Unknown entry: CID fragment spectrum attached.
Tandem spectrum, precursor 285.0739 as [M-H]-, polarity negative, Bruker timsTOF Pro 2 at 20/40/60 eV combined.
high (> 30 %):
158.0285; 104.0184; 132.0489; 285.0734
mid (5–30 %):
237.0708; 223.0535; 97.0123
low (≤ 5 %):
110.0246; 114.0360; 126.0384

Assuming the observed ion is [M-H]-, M is 285.0739 + 1.0073 = 286.0812 Da.
There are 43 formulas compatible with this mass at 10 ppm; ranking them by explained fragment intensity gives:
C12H18N2O2S2 +0.7 ppm, 100%
C9H16F2N2O4S +4.5 ppm, 100%
C12H15FN2O3S +8.5 ppm, 100%
C7H13F3N6OS -4.2 ppm, 97%
C9H19FN2O3S2 -3.3 ppm, 95%
Fragment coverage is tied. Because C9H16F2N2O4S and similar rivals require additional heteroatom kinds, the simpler C12H18N2O2S2 is chosen (+0.7 ppm; RDBE 5).
Assigned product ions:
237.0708 C11H13N2O2S-, loss of CH4S
223.0535 C10H11N2O2S-, loss of C2H6S
158.0285 C6H8NO2S-, loss of C6H9NS
132.0489 C5H10NOS-, loss of C7H7NOS
110.0246 C5H4NO2-, loss of C7H13NS2
104.0184 C3H6NOS-, loss of C9H11NOS
97.0123 C5H5S-, loss of C7H12N2O2S
The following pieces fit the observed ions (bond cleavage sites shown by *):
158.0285 *C(=O)NCC1(O)CCSC1
132.0489 *NCC1(O)CCSC1
97.0123 *c1sccc1C
Candidate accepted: s1ccc(C)c1CNC(=O)NCC1(O)CCSC1, C12H18N2O2S2.
